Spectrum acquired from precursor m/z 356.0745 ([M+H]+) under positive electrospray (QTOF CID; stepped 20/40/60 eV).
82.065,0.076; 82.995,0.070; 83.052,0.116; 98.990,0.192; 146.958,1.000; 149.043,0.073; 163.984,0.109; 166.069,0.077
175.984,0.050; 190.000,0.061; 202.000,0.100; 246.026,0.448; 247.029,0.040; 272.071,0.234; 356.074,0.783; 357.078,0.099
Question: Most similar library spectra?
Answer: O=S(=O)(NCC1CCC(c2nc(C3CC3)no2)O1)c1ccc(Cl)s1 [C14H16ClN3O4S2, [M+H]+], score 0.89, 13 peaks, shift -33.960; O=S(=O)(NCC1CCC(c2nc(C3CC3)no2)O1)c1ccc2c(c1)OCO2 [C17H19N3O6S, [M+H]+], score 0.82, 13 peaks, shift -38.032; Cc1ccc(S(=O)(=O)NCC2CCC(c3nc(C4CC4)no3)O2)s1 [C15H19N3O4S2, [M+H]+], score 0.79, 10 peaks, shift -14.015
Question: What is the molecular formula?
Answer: C14H17N3O4S2
Question: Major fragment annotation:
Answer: 272.071 C10H14N3O4S+, 246.026 C9H12NO3S2+, 202.000 C7H8NO2S2+, 163.984 C4H6NO2S2+, 146.958 C4H3O2S2+
Question: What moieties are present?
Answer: sulfonamide; thiophene
Question: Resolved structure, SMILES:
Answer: C1CC1c1noc(C2CCC(CNS(=O)(=O)c3cccs3)O2)n1
